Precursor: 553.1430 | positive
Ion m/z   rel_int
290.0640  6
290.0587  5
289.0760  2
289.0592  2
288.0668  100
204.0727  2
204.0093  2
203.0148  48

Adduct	[2M+Na]+
Formula	C13H15NO3S
Fragments	288.0668 C13H15NNaO3S+
Groups	carboxylic acid, amide, thioether, benzene ring
Name	2-[1-(2,3-dihydro-1-benzothiophen-3-yl)-N-ethylformamido]acetic acid
Smiles	CCN(CC(=O)O)C(=O)C1CSc2ccccc21
Instrument	Bruker timsTOF Pro 2
Collision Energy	40 eV
Ccs	210.6
